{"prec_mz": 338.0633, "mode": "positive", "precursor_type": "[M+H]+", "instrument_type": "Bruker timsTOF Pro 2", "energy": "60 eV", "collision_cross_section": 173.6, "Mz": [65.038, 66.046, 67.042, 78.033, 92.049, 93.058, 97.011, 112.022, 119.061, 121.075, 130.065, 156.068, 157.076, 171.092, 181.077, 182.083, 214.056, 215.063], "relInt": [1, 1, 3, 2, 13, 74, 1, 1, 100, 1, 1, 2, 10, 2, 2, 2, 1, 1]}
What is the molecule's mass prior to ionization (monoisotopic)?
337.0555
Formula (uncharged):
C14H15N3O3S2
Which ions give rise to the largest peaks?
119.061 C7H7N2+; 93.058 C6H7N+; 92.049 C6H6N+
How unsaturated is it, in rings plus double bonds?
9
What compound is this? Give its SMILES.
CC(=O)NCc1ccc(S(=O)(=O)N2CCc3cnccc32)s1
Can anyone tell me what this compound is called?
N-[(5-{1H,2H,3H-pyrrolo[3,2-c]pyridine-1-sulfonyl}thiophen-2-yl)methyl]acetamide
